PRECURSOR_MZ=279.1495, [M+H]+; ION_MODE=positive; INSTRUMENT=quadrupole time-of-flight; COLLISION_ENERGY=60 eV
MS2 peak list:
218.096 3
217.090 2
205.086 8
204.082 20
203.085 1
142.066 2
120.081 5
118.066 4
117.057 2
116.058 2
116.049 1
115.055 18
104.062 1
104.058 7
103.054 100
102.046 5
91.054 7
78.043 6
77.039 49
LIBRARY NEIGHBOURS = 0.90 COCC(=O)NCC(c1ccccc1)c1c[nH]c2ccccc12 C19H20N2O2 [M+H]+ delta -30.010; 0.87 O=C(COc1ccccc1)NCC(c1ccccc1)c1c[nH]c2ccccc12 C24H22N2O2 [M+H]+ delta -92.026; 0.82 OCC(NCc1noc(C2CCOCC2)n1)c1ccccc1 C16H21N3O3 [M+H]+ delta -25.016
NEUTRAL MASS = 278.1419
CANDIDATE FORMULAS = C18H18N2O (+1.1 ppm), C8H19FN8S (-5.5 ppm), C11H15FN8 (+6.7 ppm), C12H20F2N2O3 (-7.1 ppm), C13H24FO3P (-8.9 ppm); 16 CHNOPSFCl formulas within 10 ppm
FORMULA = C18H18N2O
DIAGNOSTIC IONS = 91.054 = benzyl/tropylium; 77.039 = phenyl
RDBE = 11
SMILES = O=C(C)NCC(c1ccccc1)c1c[nH]c2ccccc12
